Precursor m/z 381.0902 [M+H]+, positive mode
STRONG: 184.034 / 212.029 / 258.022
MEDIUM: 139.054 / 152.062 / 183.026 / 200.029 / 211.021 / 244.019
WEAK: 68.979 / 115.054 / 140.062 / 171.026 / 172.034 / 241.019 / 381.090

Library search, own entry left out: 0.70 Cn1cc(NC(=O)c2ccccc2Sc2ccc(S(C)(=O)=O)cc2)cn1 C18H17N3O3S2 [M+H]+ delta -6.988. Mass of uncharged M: 380.0831. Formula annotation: C20H16N2O4S. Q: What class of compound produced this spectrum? Benzene and substituted derivatives / Anilides. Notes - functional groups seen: amide; methoxy; nitro; benzene ring. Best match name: RN-18. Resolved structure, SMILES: COc1ccccc1NC(=O)c1ccccc1Sc1ccc([N+](=O)[O-])cc1. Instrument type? Orbitrap ID-X, MSn scans merged into one pseudo-MS2. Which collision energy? stepped or merged NCE 15/20/40/60.
